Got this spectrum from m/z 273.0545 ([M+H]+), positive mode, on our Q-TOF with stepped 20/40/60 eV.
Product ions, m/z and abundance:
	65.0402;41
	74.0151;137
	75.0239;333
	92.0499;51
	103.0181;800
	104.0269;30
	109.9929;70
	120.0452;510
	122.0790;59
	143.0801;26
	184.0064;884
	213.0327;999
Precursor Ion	C10H13N2O5S+
Neutral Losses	C2H4O2 (acetic acid) to 213.0327
Formula	C10H12N2O5S
Smiles	NC(=O)c1ccc(S(=O)(=O)NCCC(=O)O)cc1
